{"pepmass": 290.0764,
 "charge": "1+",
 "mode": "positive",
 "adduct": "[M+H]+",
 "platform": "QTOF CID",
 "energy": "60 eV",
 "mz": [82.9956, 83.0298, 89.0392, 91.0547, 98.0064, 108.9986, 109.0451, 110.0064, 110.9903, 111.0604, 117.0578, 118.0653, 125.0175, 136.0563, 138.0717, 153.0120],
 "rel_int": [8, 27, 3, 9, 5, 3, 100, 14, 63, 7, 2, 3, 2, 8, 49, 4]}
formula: C14H12FN3OS
name: 5-fluoro-2-methyl-N-{[5-(thiophen-2-yl)-1,3,4-oxadiazol-2-yl]methyl}aniline
smiles: Cc1ccc(F)cc1NCc1nnc(-c2cccs2)o1
